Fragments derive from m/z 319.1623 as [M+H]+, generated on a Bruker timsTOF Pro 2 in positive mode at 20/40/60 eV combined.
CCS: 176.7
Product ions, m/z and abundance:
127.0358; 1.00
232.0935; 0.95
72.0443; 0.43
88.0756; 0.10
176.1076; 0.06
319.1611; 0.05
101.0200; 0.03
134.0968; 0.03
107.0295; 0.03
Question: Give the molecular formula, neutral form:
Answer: C18H20F2N2O
Question: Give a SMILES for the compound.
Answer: N(Cc1cc(F)cc(F)c1)C(CC(=O)N(C)C)c1ccccc1
